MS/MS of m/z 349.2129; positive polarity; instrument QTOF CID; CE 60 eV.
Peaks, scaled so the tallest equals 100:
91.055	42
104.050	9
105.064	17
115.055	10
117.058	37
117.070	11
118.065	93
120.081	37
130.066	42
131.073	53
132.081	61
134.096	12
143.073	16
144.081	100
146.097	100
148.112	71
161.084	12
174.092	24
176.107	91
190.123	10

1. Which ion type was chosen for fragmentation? [M+H]+
2. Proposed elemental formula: C19H28N2O4
3. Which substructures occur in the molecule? amide, alcohol, methoxy, aniline nitrogen, benzene ring, morpholine, pyrrolidine
4. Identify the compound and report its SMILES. COC1CC(CO)N(C(=O)CCc2ccccc2N2CCOCC2)C1
